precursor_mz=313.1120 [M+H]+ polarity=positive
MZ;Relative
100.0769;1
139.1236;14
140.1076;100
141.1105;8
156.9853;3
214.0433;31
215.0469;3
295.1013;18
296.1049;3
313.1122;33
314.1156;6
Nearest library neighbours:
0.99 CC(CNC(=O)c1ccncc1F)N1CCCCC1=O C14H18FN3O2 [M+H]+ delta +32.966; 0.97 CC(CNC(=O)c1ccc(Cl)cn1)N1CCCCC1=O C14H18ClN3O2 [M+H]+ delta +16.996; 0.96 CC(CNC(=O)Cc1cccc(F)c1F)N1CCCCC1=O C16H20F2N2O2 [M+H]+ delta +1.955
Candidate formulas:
C15H18ClFN2O2 (+2.1 ppm), C13H14F2N4O3 (+4.3 ppm), C12H18F2O7 (+8.5 ppm); 47 CHNOPSFCl formulas within 10 ppm
Molecular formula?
C15H18ClFN2O2
Please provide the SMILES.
CC(CNC(=O)c1cccc(F)c1Cl)N1CCCCC1=O
Instrument:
Bruker timsTOF Pro 2
CE:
20 eV
Collision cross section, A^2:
168.9
